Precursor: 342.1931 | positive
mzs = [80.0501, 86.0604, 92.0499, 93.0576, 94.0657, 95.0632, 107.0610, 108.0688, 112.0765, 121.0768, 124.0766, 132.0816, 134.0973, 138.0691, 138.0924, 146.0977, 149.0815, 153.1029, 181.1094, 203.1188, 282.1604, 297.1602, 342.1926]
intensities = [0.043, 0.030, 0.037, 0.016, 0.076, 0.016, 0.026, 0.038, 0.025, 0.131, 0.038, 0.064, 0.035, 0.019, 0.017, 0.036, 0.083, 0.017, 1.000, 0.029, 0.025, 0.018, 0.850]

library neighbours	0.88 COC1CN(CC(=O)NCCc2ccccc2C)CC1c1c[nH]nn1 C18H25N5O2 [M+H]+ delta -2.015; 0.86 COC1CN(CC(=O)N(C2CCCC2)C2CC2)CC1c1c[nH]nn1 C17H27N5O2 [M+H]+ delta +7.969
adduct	[M+H]+
candidate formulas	C18H23N5O2 (+1.9 ppm), C14H31NO6S (-4.1 ppm), C13H21F2N9 (-8.7 ppm); 33 CHNOPSFCl formulas within 10 ppm
formula	C18H23N5O2
fragments	181.1094 C8H13N4O+, 149.0815 C7H9N4+, 121.0768 C7H9N2+
rdbe	10
smiles	C(=O)(CN1CC(OC)C(c2c[nH]nn2)C1)N1CCc2ccccc2C1
instrument	Bruker timsTOF Pro 2
collision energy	20/40/60 eV combined
ccs	187.5
